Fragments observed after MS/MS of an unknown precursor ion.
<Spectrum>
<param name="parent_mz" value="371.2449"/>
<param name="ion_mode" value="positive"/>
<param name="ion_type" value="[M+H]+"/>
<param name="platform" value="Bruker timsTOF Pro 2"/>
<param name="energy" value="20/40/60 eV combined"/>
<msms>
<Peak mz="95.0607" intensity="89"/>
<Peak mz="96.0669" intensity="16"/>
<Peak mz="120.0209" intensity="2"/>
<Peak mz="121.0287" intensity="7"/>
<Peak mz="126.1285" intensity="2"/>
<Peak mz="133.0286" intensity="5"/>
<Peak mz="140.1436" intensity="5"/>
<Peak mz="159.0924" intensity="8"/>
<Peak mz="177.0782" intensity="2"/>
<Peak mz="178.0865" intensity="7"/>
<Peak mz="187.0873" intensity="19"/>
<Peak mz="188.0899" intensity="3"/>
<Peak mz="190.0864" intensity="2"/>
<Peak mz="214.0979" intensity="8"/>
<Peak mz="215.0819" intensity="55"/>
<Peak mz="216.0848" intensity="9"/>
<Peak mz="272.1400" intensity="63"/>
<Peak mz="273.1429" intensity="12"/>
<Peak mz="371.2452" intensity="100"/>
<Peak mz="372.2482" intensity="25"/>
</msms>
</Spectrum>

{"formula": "C21H30N4O2", "smiles": "N1(C(C)CNC(=O)c2ccc(OCc3nccn3C)cc2)CCCC(C)C1", "name": "4-[(1-methyl-1H-imidazol-2-yl)methoxy]-N-[2-(3-methylpiperidin-1-yl)propyl]benzamide"}
